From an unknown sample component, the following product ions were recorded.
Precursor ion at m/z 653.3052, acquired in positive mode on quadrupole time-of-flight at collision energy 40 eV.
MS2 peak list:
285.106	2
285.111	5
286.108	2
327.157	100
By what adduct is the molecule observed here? [2M+H]+
Which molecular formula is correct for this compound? C16H18N6O2
Canonical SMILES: CCCc1noc2ncc(C(=O)N3CCn4c(C)nnc4C3)cc12
